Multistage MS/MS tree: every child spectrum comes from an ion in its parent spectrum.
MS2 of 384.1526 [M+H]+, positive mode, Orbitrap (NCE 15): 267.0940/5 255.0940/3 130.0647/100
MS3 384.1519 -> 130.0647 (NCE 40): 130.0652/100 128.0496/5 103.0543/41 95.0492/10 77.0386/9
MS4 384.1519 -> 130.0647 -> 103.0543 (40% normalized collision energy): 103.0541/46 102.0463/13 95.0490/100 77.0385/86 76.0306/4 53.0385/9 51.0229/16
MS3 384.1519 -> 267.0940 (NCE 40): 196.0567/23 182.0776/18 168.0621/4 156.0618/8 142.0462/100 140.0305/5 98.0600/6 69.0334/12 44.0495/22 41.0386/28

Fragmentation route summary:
C21H20F2N3O2+ -(C12H12F2N2O2)-> C9H8N+ -(CHN)-> C8H7+
C21H20F2N3O2+ -(C8H7N)-> C13H13F2N2O2+
{"formula": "C21H19F2N3O2", "smiles": "CN(Cc1cc2ccccc2[nH]1)C(=O)C1CC(=O)N(c2c(F)cccc2F)C1", "name": "1-(2,6-difluorophenyl)-N-[(1H-indol-2-yl)methyl]-N-methyl-5-oxopyrrolidine-3-carboxamide"}
